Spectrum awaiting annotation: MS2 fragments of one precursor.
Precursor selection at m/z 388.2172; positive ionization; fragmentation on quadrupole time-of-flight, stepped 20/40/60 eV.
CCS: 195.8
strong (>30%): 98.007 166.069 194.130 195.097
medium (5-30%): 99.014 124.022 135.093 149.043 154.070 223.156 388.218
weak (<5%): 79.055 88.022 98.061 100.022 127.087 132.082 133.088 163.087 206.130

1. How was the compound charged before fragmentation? [M+H]+
2. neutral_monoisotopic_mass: 387.2093
3. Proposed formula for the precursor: C20H30N5OS+
4. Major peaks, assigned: 195.097 C10H15N2S+, 194.130 C10H16N3O+, 166.069 C9H12NS+
5. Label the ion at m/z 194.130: C10H16N3O+
6. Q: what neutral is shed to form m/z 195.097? C10H15N3O
7. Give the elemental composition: C20H29N5OS
8. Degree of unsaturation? 9
9. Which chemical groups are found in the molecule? lactam, secondary amine, pyrazole, thiazole
10. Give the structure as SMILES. Cc1c(C2C(CNCc3cnc(C4CCCC4)s3)CC(=O)N2C)cnn1C
